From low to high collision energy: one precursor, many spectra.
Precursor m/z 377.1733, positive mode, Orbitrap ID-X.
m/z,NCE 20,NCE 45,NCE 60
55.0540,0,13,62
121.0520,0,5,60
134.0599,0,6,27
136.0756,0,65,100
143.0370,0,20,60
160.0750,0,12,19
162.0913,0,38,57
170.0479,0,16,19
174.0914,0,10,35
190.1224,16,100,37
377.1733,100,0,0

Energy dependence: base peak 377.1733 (C19H26ClN4O2+) at low CE -> 136.0756 (C8H10NO+) at high CE.
So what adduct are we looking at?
[M+H]+
Peak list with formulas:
190.1224 C12H16NO+; 174.0914 C11H12NO+; 170.0479 C7H9ClN3+; 162.0913 C10H12NO+; 160.0750 C10H10NO+; 143.0370 C6H8ClN2+; 136.0756 C8H10NO+; 134.0599 C8H8NO+
Formula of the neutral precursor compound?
C19H25ClN4O2
Any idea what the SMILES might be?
COc1ccccc1N1CCC(NC(=O)Cn2nc(C)c(Cl)c2C)CC1
